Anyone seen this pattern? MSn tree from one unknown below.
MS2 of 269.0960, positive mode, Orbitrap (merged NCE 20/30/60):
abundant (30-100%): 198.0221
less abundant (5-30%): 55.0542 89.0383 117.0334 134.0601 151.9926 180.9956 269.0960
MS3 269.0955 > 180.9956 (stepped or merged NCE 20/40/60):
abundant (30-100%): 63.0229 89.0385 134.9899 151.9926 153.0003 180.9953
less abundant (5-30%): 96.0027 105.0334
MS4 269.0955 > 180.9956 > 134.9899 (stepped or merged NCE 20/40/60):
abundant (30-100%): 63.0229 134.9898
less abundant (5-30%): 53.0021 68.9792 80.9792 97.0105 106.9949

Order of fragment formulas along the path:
C12H17N2O3S+ -(C4H12N2)-> C8H5O3S+ -(CH2O2)-> C7H3OS+
{"adduct": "[M+H]+", "formula": "C12H16N2O3S", "smiles": "Cc1ccc(S(N)(=O)=O)c(C(=O)NCC2CC2)c1"}
